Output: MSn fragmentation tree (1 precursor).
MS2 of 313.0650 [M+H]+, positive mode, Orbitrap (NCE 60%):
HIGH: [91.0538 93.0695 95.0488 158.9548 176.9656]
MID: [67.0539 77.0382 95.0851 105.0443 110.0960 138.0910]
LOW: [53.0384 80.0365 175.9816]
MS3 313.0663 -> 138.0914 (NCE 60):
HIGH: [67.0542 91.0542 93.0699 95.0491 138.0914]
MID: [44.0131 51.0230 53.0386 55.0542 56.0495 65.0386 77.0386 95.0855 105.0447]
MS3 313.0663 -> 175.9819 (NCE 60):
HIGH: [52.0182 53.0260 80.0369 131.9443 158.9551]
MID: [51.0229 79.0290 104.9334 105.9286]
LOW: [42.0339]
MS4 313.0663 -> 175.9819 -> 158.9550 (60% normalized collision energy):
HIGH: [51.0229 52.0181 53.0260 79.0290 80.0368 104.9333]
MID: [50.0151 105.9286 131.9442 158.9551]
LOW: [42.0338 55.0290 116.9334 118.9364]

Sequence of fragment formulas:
C12H18BrN4O+ -(C4H6BrN3)-> C8H12NO+
C12H18BrN4O+ -(C8H11NO)-> C4H7BrN3+ -(H3N)-> C4H4BrN2+
1. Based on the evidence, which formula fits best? C12H17BrN4O
2. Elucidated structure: NC1CC2CC(C(=O)NCc3[nH]ncc3Br)CC12
